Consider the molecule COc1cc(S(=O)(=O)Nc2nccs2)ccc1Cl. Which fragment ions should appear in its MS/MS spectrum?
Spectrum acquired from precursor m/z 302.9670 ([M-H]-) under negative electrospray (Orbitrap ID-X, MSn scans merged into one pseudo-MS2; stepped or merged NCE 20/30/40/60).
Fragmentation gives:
63.9623=57 (O2S-) | 65.0144=138 | 97.9943=226 (C3H2N2S-) | 111.0007=817 (C6H4Cl-) | 125.9878=38 (C6H3ClO-) | 141.0114=265 (C7H6ClO-) | 141.9825=35 | 189.9497=35 (C6H3ClO3S-) | 204.9727=1000 (C7H6ClO3S-) | 302.9659=312 (C10H8ClN2O3S2-)
